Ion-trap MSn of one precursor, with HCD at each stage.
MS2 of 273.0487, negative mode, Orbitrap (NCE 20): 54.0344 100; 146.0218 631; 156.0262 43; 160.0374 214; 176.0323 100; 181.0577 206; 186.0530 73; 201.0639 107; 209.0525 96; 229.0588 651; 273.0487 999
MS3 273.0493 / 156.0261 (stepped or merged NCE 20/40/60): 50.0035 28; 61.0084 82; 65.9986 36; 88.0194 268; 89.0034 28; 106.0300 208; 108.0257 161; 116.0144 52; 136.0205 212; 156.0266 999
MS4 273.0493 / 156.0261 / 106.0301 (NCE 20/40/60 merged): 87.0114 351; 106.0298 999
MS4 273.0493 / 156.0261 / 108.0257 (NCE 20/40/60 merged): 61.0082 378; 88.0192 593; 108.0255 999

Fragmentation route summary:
C11H8F3N2O3-, minus C4H4FNO2 gives C7H4F2NO-, minus CF2 gives C6H4NO-
C11H8F3N2O3-, minus C4H4FNO2 gives C7H4F2NO-, minus CHFO gives C6H3FN-
Q: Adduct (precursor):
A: [M-H]-
Q: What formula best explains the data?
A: C11H9F3N2O3
Q: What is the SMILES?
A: O=C(NC1(C(=O)O)CC1)c1ccc(C(F)(F)F)cn1
